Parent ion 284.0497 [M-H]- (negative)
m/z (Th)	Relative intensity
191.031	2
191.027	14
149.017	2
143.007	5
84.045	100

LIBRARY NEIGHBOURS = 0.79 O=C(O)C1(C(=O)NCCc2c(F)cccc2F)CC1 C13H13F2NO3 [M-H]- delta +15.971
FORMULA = C13H13ClFNO3
FRAGMENTS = 143.007 C7H5ClF-, 84.045 C4H6NO-
GROUPS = carboxylic acid, amide, benzene ring, aryl fluoride, aryl chloride
SMILES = C1CC1(C(=O)O)C(=O)NCCc1c(F)cccc1Cl
NAME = 1-{[2-(2-chloro-6-fluorophenyl)ethyl]carbamoyl}cyclopropane-1-carboxylic acid
INSTRUMENT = Bruker timsTOF Pro 2
COLLISION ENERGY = 60 eV
CCS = 165.2
